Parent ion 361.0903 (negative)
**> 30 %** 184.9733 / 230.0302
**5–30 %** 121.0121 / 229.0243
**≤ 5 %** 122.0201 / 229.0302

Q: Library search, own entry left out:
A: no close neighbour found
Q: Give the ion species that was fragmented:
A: [M+HCOO]-
Q: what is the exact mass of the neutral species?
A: 316.0915
Q: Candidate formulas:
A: C13H20N2O3S2 (+1.8 ppm), C16H16F4S (+3.8 ppm), C8H18FN4O6P (-8.5 ppm), C9H22ClN4O2PS (+9.9 ppm); 63 CHNOPSFCl formulas within 10 ppm
Q: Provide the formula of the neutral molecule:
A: C13H20N2O3S2
Q: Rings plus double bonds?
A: 5
Q: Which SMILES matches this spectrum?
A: CNC(=O)C(C)SCc1cccc(S(=O)(=O)N(C)C)c1
Q: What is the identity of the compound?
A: 2-({[3-(dimethylsulfamoyl)phenyl]methyl}sulfanyl)-N-methylpropanamide
Q: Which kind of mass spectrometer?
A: Bruker timsTOF Pro 2
Q: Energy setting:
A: 40 eV
Q: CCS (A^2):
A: 186.8
